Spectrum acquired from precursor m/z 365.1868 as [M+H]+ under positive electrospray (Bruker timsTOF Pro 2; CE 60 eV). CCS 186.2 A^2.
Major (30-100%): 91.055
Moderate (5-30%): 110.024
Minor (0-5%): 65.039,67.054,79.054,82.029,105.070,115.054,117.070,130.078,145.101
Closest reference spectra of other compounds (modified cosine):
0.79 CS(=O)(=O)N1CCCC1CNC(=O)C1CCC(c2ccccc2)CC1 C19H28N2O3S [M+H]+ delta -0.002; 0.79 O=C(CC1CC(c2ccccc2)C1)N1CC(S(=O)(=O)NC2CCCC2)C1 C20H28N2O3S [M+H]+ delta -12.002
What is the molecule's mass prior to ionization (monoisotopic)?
364.1787
Formulas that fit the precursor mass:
C9H23F3N8O4 (+0.2 ppm), C22H24N2O3 (+2.3 ppm), C20H26F2N2S (+2.9 ppm), C12H22F2N8O3 (+3.4 ppm); 58 CHNOPSFCl formulas within 10 ppm
Chemical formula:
C22H24N2O3
State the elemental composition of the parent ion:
C22H25N2O3+
Putative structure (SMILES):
O=C(CN1C(=O)C2C3C=CC(C3)C2C1=O)NCC1(c2ccccc2)CCC1
